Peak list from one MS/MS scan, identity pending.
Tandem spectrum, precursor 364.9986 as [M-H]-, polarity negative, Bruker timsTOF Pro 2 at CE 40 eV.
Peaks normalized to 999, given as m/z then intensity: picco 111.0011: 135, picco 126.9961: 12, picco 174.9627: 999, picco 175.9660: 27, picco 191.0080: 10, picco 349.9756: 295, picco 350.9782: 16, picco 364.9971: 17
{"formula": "C13H10ClF3N2O3S", "name": "4-chloro-N-[6-methoxy-2-(trifluoromethyl)pyridin-3-yl]benzene-1-sulfonamide", "smiles": "COc1ccc(NS(=O)(=O)c2ccc(Cl)cc2)c(C(F)(F)F)n1"}
